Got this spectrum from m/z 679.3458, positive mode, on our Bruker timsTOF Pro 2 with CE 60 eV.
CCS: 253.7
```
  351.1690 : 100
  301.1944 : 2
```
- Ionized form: [2M+Na]+
- What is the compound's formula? C19H24N2O3
- Give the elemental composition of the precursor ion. C38H48N4NaO6+
